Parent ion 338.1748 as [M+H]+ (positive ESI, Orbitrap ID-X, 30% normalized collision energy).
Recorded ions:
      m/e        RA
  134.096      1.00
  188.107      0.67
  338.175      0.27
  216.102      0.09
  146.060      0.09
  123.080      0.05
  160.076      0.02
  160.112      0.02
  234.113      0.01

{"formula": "C21H23NO3", "rdbe": "11", "smiles": "Cc1ccc(OC(=O)C2CC(=O)N(c3ccc(C)c(C)c3)C2)cc1C", "name": "3,4-dimethylphenyl 1-(3,4-dimethylphenyl)-5-oxo-3-pyrrolidinecarboxylate"}
